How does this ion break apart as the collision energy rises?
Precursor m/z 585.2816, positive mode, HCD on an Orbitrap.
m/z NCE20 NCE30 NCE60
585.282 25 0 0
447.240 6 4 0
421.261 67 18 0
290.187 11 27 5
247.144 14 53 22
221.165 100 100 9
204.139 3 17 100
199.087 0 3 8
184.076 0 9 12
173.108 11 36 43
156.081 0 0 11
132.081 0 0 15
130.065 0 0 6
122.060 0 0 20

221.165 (C13H21N2O+) rules the low-energy spectrum, and 204.139 (C13H18NO+) rules the high-energy one.
Question: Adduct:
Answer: [M+H]+
Question: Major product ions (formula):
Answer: 421.261 C25H33N4O2+, 290.187 C16H24N3O2+, 247.144 C14H19N2O2+, 221.165 C13H21N2O+, 204.139 C13H18NO+, 184.076 C12H10NO+, 173.108 C11H13N2+, 156.081 C11H10N+
Question: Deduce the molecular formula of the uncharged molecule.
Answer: C32H36N6O5
Question: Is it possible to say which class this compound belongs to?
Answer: Amino acids, peptides, and analogues
Question: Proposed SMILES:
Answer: COc1ccc(C2(CNC(=O)C(C)(Cc3c[nH]c4ccccc34)NC(=O)Nc3ccc([N+](=O)[O-])cc3)CCCCC2)nc1
